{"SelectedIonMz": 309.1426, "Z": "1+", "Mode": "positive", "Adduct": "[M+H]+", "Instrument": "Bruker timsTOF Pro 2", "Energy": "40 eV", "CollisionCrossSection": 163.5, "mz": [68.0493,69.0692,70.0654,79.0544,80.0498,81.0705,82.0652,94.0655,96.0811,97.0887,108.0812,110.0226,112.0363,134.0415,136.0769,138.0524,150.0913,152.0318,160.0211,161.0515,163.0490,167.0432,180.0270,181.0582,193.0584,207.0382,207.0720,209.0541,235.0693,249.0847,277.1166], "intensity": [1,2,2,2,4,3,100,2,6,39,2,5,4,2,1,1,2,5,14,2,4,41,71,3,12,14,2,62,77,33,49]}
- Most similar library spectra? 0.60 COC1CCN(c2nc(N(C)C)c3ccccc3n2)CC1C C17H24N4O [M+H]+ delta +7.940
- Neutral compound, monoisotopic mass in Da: 308.1348
- Which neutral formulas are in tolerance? C13H19F3N2O3 (+1.8 ppm), C19H20N2S (+2.0 ppm), C10H21ClN6O3 (-3.4 ppm), C7H20F3N6O2P (+5.1 ppm); 35 CHNOPSFCl formulas within 10 ppm
- Assigned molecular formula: C13H19F3N2O3
- What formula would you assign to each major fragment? 277.1166 C12H16F3N2O2+, 249.0847 C10H12F3N2O2+, 235.0693 C9H10F3N2O2+, 209.0541 C7H8F3N2O2+, 180.0270 C6H5F3NO2+, 167.0432 C5H6F3N2O+, 97.0887 C6H11N+, 82.0652 C5H8N+
- Annotated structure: COC1CN(C2CC(=O)N(CC(F)(F)F)C2=O)CCC1C
